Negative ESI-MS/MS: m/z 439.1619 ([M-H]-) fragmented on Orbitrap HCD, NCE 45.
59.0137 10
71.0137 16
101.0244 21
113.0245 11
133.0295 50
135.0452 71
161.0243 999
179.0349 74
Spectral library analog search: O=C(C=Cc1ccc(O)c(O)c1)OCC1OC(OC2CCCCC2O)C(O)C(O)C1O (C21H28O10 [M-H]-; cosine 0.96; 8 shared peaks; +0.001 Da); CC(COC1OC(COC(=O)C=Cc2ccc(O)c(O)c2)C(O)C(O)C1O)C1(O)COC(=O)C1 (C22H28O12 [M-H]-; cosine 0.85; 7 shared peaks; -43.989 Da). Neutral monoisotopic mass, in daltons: 440.1682. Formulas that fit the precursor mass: C31H21FN2 (+0.7 ppm), C21H28O10 (+2.1 ppm), C15H26F6N4O2S (+2.5 ppm), C23H28N4OS2 (-2.9 ppm), C13H23F3N10O2S (+3.1 ppm); 104 CHNOPSFCl formulas within 5 ppm. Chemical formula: C21H28O10. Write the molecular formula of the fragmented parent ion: C21H27O10-. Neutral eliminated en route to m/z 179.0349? C12H20O6. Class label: Cinnamic acids and derivatives / Hydroxycinnamic acids and derivatives. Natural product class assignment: Shikimates and Phenylpropanoids > Phenylpropanoids (C6-C3) > Cinnamic acids and derivatives. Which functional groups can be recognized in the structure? ester; phenol; alcohol; glycoside; benzene ring. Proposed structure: O=C(C=Cc1ccc(O)c(O)c1)OC1C(OC2CCCCC2O)OC(CO)C(O)C1O. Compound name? Grandidentoside.
